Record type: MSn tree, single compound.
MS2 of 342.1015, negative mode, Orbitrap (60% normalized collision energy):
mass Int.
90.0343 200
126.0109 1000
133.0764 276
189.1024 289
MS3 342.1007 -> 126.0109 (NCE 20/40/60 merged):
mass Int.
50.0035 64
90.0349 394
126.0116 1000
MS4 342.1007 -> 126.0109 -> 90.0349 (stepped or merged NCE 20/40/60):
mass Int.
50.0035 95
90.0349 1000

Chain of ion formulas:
C18H17ClN3O2- -(C12H12N2O2)-> C6H5ClN- -(ClH)-> C6H4N-
Adduct: [M-H]-
Formula: C18H18ClN3O2
Smiles: O=C(Nc1cccc(N2CCCCC2=O)c1)Nc1ccccc1Cl
